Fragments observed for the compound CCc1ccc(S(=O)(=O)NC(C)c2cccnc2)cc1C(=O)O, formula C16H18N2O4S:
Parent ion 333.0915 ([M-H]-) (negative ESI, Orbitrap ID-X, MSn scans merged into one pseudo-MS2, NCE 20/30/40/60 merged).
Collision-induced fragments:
{61.9706, 28.4} [NOS-]  {63.9624, 39.7} [O2S-]  {64.9702, 22.4} [HO2S-]  {78.9734, 41.2} [HNO2S-]  {79.9812, 25.5} [H2NO2S-]  {92.0506, 38.4} [C6H6N-]  {120.0820, 20.7}  {156.0125, 69.7} [C6H6NO2S-]  {167.0173, 5.4} [C8H7O2S-]  {168.0250, 10.5} [C8H8O2S-]  {184.0437, 100.0} [C8H10NO2S-]  {185.0391, 6.2} [C7H9N2O2S-]
